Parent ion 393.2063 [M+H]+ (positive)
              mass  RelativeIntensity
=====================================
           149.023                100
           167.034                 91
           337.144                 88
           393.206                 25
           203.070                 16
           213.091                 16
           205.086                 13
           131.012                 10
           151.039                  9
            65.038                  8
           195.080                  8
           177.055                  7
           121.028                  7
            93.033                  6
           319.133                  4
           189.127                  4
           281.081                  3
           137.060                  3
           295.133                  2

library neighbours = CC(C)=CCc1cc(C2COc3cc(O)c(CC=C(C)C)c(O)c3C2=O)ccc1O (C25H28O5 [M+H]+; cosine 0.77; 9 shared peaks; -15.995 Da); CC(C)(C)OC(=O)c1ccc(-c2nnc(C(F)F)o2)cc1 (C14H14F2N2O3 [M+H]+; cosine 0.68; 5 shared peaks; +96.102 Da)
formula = C25H28O4
neutral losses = C4H8 (butene) to 337.144
np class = Shikimates and Phenylpropanoids > Flavonoids
smiles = CC(C)=CCc1cc(C2CC(=O)c3ccc(O)c(CC=C(C)C)c3O2)ccc1O
name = Glabrol
instrument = Orbitrap ID-X
collision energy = merged NCE 20/30/60
